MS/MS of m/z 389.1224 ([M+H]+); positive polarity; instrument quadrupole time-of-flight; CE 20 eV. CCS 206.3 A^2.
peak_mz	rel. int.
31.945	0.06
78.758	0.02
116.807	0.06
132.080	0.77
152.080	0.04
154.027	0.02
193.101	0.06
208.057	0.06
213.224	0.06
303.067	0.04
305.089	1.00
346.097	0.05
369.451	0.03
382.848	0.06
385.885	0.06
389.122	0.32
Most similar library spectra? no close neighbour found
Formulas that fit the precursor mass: C19H15F3N4O2 (+1.1 ppm), C16H16F4N4O3 (-1.9 ppm), C10H21ClF4N4O5 (+3.8 ppm), C17H25Cl2F3O2 (-8.4 ppm), C24H15F3N2 (-9.3 ppm); 157 CHNOPSFCl formulas within 10 ppm
Formula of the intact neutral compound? C19H15F3N4O2
Ion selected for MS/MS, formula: C19H16F3N4O2+
Fragment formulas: 132.080 C9H10N+
Rings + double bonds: 13
Give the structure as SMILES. Cc1nnc(C2Cc3ccccc3CN2C(=O)c2ccc(C(F)(F)F)nc2)o1
